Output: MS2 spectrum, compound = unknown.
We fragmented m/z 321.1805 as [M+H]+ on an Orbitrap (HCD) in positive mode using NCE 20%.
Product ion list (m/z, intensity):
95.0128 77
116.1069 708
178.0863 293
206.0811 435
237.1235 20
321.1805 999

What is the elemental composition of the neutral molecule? C17H24N2O4. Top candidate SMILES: N1(C(=O)c2ccoc2)CCC(C(=O)N(C)CC2CCCO2)CC1.
